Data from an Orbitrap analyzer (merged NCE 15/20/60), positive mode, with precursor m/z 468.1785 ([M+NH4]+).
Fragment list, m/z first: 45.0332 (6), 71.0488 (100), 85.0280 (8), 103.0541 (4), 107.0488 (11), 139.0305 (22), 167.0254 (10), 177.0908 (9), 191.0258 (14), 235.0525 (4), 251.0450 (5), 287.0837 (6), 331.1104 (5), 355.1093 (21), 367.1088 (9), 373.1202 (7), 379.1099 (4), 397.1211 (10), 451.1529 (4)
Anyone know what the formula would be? C23H27ClO7
Structure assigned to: Empagliflozin
Q: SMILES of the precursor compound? OCC1OC(c2ccc(Cl)c(Cc3ccc(OC4CCOC4)cc3)c2)C(O)C(O)C1O
